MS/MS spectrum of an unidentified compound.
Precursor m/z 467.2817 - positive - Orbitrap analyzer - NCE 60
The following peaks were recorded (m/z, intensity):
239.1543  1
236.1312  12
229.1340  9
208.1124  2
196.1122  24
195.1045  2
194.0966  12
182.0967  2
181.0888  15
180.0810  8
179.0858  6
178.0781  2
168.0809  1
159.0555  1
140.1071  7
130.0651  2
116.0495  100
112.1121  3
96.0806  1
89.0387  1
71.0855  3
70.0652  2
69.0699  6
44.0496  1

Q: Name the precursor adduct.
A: [M+H]+
Q: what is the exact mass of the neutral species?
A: 466.2733
Q: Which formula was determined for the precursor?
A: C30H35N4O+
Q: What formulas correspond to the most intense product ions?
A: 236.1312 C16H16N2+; 196.1122 C14H14N+; 194.0966 C14H12N+; 181.0888 C13H11N+; 116.0495 C8H6N+
Q: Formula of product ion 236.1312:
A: C16H16N2+
Q: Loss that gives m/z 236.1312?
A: C14H19N2O
Q: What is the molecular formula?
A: C30H34N4O
Q: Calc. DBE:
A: 16
Q: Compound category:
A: Diazinanes / Piperazines
Q: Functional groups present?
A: amide, tertiary amine, aniline nitrogen, nitrile, benzene ring, piperazine
Q: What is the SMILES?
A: N#Cc1ccc(CNC(=O)CCCCCN2CCN(c3ccccc3-c3ccccc3)CC2)cc1
